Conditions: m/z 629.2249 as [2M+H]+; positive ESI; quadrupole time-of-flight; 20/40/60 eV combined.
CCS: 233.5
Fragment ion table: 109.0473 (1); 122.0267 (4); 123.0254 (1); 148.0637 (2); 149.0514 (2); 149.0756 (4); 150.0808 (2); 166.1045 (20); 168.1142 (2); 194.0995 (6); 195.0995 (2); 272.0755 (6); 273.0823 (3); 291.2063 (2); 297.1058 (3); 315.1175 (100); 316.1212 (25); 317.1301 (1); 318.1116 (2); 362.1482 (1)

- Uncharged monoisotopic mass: 314.1100
- Which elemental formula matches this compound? C14H19FN2O3S
- Looking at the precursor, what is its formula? C28H39F2N4O6S2+
- Which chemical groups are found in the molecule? amide; sulfonamide; benzene ring; aryl fluoride
- Report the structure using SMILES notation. CC(NS(C)(=O)=O)C(=O)N1CC(C)(c2ccccc2F)C1
- Proper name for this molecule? N-{1-[3-(2-fluorophenyl)-3-methylazetidin-1-yl]-1-oxopropan-2-yl}methanesulfonamide
